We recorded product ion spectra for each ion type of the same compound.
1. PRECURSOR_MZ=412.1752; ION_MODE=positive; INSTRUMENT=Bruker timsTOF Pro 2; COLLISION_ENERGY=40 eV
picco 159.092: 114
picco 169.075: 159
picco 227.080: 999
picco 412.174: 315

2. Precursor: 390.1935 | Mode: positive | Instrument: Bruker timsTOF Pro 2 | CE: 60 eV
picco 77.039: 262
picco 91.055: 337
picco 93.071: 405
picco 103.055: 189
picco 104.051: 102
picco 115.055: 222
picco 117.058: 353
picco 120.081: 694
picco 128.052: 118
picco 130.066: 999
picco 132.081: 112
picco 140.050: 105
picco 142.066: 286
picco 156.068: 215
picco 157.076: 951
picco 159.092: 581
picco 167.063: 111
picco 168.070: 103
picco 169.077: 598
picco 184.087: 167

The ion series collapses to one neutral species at 389.1860 from 412.1752 as [M+Na]+; 389.1862 from 390.1935 as [M+H]+.
Give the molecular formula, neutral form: C22H23N5O2
Base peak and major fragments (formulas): from the [M+H]+ precursor, 169.077 C11H9N2+; 159.092 C10H11N2+; 157.076 C10H9N2+; 130.066 C9H8N+; 120.081 C8H10N+
Assigned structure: CC(=O)NCc1ccc(CNC(=O)N2Cc3cnn(-c4ccccc4)c3C2)cc1
